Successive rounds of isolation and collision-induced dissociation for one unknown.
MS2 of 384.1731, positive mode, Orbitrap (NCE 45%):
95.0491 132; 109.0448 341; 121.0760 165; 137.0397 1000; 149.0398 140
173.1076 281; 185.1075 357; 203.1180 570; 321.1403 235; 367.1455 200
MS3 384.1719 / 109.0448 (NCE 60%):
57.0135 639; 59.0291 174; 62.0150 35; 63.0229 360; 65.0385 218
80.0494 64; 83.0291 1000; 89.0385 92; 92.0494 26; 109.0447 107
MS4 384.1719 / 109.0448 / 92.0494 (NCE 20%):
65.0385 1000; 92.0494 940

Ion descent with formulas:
C21H23FN3O3+, minus C14H17N3O3 gives C7H6F+
Question: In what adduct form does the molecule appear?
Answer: [M+H]+
Question: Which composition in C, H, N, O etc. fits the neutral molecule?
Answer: C21H22FN3O3
Question: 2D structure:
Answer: NC(=O)C1CCN(c2ccccc2NC(=O)C2Cc3cc(F)ccc3O2)CC1
